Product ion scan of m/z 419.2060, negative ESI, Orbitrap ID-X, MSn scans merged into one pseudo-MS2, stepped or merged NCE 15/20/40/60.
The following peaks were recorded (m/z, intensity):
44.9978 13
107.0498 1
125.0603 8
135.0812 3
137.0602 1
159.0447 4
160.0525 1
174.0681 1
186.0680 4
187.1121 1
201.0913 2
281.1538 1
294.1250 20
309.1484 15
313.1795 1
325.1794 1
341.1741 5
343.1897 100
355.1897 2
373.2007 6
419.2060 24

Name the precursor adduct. [M+HCOO]-
What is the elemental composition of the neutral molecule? C22H30O5
Tentative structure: CC1CC2C(C(O)CC3(C)C2CCC3(O)C(=O)CO)C2(C)C=CC(=O)C=C12
What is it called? methylprednisolone
